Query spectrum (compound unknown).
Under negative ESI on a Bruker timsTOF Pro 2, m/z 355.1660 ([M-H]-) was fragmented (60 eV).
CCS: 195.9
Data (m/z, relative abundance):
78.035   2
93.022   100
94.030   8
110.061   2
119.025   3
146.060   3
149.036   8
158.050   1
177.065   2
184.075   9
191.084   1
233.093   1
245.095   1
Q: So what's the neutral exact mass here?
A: 356.1736
Q: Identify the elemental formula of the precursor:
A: C20H23N2O4-
Q: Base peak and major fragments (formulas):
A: 184.075 C12H10NO-; 149.036 C7H5N2O2-; 94.030 C5H4NO-; 93.022 C5H3NO-
Q: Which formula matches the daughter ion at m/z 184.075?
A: C12H10NO-
Q: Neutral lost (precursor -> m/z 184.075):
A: C8H13NO3
Q: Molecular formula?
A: C20H24N2O4
Q: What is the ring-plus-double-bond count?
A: 10
Q: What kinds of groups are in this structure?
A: amide; alcohol; benzene ring; pyridine
Q: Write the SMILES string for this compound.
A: O=C(NCC1(CCO)CCOC1)c1ccnc(OCc2ccccc2)c1
